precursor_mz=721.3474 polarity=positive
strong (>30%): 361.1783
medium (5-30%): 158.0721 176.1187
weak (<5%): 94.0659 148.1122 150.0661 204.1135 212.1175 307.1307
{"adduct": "[2M+H]+", "neutral_mass": "360.1699", "formula": "C20H20N6O", "name": "1-cyclobutyl-6-[3-(1H-indol-4-yl)-1,2,4-oxadiazol-5-yl]-4,5,6,7-tetrahydro-1H-1,2,3-benzotriazole", "smiles": "c1cc(-c2noc(C3CCc4nnn(C5CCC5)c4C3)n2)c2cc[nH]c2c1", "instrument": "Bruker timsTOF Pro 2", "collision_energy": "stepped 20/40/60 eV", "ccs": "260.6"}
